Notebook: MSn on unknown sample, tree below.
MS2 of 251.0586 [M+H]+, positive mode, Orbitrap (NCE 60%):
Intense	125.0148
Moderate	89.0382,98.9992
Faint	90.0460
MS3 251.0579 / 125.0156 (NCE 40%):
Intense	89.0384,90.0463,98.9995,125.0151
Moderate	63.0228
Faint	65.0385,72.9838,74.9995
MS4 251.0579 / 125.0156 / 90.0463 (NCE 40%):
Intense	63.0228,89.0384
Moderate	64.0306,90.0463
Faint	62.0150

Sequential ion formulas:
C12H12ClN2O2+, minus C5H6N2O2 gives C7H6Cl+, minus Cl gives C7H6+
Give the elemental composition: C12H11ClN2O2. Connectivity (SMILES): Cc1nn(Cc2cccc(Cl)c2)cc1C(=O)O. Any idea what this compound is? 1-[(3-chlorophenyl)methyl]-3-methyl-1H-pyrazole-4-carboxylic acid.
